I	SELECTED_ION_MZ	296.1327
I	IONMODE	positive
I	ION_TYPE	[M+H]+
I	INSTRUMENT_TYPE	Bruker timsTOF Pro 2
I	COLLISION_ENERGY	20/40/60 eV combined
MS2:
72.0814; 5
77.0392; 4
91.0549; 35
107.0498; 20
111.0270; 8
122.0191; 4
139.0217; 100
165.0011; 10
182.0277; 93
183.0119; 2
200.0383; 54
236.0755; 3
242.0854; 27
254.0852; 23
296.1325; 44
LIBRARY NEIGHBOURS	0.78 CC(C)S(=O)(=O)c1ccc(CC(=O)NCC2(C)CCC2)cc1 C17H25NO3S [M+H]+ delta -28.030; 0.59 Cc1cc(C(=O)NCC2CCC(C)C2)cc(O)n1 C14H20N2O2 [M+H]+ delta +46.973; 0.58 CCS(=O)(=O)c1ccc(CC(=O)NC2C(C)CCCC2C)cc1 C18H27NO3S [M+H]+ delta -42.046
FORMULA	C15H21NO3S
FRAGMENTS	254.0852 C12H16NO3S+; 242.0854 C11H16NO3S+; 200.0383 C8H10NO3S+; 182.0277 C8H8NO2S+; 165.0011 C8H5O2S+; 139.0217 C7H7OS+; 111.0270 C6H7S+; 91.0549 C7H7+
NEUTRAL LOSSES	C3H6 (propene) to 254.0852
SMILES	C=CC(C)NC(=O)Cc1ccc(S(=O)(=O)C(C)C)cc1
